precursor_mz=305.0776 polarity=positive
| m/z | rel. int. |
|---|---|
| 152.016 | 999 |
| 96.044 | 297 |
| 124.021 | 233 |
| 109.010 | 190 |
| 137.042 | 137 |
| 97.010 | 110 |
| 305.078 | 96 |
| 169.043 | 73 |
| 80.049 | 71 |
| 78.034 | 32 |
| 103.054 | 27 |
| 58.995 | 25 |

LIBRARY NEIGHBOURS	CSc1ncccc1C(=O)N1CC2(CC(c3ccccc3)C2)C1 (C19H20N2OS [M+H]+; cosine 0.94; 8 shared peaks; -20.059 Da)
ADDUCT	[M+H]+
FORMULA	C15H16N2OS2
FRAGMENTS	169.043 C7H9N2OS+; 152.016 C7H6NOS+; 137.042 C8H9S+; 124.021 C6H6NS+; 109.010 C6H5S+; 97.010 C5H5S+; 96.044 C5H6NO+; 80.049 C5H6N+
SMILES	S(C)c1ncccc1C(=O)NCC1(c2ccsc2)CC1
INSTRUMENT	Orbitrap ID-X
COLLISION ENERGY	stepped or merged NCE 20/30/60
